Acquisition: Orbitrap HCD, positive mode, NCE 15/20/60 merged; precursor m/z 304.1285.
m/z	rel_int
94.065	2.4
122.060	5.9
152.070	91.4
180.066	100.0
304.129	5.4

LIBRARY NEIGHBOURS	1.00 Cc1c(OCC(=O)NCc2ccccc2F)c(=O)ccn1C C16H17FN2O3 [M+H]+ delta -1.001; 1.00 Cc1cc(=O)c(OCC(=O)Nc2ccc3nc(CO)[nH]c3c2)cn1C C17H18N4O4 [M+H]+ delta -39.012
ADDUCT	[M+H]+
CANDIDATE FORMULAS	C10H18ClN7O2 (+0.6 ppm), C15H17N3O4 (-2.3 ppm), C15H20ClF2NO (+3.5 ppm), C14H20F2NO2P (+4.1 ppm); 15 CHNOPSFCl formulas within 5 ppm
FORMULA	C15H17N3O4
PRECURSOR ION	C15H18N3O4+
FRAGMENTS	180.066 C9H10NO3+, 152.070 C8H10NO2+, 122.060 C7H8NO+
SMILES	COc1ccc(NC(=O)Cn2cc(OC)c(=O)cc2C)cn1
